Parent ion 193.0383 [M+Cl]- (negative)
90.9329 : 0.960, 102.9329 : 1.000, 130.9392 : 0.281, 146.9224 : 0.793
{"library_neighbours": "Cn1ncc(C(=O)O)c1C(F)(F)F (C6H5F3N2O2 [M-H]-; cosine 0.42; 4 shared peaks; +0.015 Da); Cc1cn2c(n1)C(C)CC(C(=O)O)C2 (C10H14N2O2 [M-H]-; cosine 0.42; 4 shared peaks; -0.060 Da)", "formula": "C6H10N2O3", "instrument": "Orbitrap ID-X", "collision_energy": "merged NCE 15/20/60"}
